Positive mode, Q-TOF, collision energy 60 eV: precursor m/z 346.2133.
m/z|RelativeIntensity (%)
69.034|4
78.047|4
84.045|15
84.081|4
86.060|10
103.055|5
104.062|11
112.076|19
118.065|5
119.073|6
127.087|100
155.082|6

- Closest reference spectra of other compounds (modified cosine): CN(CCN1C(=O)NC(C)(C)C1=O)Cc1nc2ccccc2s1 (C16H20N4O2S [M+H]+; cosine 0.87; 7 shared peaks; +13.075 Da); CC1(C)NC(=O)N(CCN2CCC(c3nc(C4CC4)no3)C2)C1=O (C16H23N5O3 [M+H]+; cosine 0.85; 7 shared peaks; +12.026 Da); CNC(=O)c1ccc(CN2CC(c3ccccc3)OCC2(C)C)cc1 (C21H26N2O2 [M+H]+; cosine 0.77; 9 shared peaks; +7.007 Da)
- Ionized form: [M+H]+
- Formula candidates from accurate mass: C19H27N3O3 (+2.3 ppm), C13H29F2N3O5 (-4.4 ppm), C15H31F3NO2P (+4.6 ppm); 26 CHNOPSFCl formulas within 10 ppm
- Molecular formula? C19H27N3O3
- Best-matching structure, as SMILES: CC1(C)NC(=O)N(CCN2CC(c3ccccc3)OCC2(C)C)C1=O
